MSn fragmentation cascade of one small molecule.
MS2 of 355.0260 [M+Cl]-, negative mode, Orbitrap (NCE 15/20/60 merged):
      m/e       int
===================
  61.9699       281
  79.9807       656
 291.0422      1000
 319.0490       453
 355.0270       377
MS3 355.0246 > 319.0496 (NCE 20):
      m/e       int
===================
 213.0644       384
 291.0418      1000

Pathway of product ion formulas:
C11H11ClF3N4O2S- -(ClH)-> C11H10F3N4O2S-
Question: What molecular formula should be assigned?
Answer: C11H11F3N4O2S
Question: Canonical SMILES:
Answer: C(F)(F)(F)c1ccccc1-n1cc(CCS(N)(=O)=O)nn1
